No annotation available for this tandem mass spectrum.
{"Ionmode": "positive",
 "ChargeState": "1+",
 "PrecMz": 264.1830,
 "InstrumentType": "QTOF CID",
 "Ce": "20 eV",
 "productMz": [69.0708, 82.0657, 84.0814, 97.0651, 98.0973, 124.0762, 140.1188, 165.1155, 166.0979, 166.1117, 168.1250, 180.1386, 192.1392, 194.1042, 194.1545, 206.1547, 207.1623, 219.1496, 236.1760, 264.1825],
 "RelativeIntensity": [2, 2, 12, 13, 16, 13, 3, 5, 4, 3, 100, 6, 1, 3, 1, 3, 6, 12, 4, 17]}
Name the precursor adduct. [M+H]+
Which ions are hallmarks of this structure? 84.0814 = tetrahydropyridinium (piperidine type)
Give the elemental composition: C13H21N5O
Total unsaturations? 6
What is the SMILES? N1(C(=O)C(C)C2CC2)CCCCC1Cc1nn[nH]n1
